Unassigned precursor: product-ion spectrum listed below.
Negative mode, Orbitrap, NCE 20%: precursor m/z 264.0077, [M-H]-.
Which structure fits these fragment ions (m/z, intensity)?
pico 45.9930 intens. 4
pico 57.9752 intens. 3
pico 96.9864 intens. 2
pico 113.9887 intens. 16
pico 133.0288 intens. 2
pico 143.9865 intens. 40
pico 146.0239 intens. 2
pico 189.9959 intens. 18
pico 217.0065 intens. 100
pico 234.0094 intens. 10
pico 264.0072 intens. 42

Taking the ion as [M-H]-, the neutral mass is 264.0077 + 1.0073 = 265.0150 Da.
Candidates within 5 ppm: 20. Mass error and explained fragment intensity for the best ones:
C7H11ClF3NO2S -0.5 ppm, 63%
C9H9ClFNO5 -1.3 ppm, 88%
C10H7N3O4S -2.8 ppm, 100%
Top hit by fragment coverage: C10H7N3O4S [-2.8 ppm, RDBE 9]
The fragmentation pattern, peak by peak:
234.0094 C10H6N2O3S-, loss of nitric oxide (NO)
217.0065 C10H5N2O2S-, loss of HNO2
143.9865 C3H2N3O2S-, loss of C7H4O2
113.9887 C3H2N2OS-, loss of C7H4NO3
45.9930 NO2-, loss of C10H6N2O2S
Pieces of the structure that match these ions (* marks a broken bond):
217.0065 *c1cnc(NC(=O)c2ccccc2O)s1
143.9865 *Nc1ncc([N+](=O)[O-])s1
113.9887 *c1ncc([N+](*)=O)s1
What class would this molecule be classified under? Benzoic acids and derivatives
Solution: Tizoxanide (C10H7N3O4S), SMILES O=C(Nc1ncc([N+](=O)[O-])s1)c1ccccc1O.
